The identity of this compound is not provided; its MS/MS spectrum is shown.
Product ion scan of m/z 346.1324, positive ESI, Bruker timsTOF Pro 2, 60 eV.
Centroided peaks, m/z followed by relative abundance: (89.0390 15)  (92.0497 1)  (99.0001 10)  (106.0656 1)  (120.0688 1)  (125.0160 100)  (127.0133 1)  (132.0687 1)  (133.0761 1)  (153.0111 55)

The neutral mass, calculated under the [M+H]+ assumption, is 346.1324 - 1.0073 = 345.1251 Da.
Against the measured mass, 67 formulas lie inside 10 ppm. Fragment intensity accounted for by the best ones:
C13H17F2N5O4 +0.8 ppm, 100%
C18H20ClN3O2 +2.1 ppm, 100%
C16H19N5O2S -2.4 ppm, 100%
C17H20N3O3P +2.6 ppm, 100%
C16H16FN5O3 +4.1 ppm, 100%
Tie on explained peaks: C18H20ClN3O2 vs C13H17F2N5O4. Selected C18H20ClN3O2 at +2.1 ppm, RDBE 10.
Proposed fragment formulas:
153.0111 C8H6ClO+, loss of C10H15N3O
125.0160 C7H6Cl+, loss of C11H15N3O2; chlorobenzyl
89.0390 C7H5+, loss of C11H16ClN3O2
Parts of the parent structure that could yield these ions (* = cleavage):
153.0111 *C(=O)c1c(C)cccc1Cl
125.0160 *c1c(C)cccc1Cl
89.0390 *c1cccc(C)c1*
Record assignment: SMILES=Cc1cccc(Cl)c1C(=O)NCc1cccc(N2CCOCC2)n1; formula=C18H20ClN3O2
